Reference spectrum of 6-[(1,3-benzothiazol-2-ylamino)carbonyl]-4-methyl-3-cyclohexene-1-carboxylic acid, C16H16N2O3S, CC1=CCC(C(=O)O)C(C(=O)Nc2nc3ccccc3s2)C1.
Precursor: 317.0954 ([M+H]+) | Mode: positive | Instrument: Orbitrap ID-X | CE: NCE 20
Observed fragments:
93.070 | 55 "C7H9+"; 139.075 | 51 "C8H11O2+"; 151.032 | 999 "C7H7N2S+"; 167.070 | 64 "C9H11O3+"; 177.012 | 40 "C8H5N2OS+"; 299.085 | 453 "C16H15N2O2S+"; 317.096 | 347 "C16H17N2O3S+"
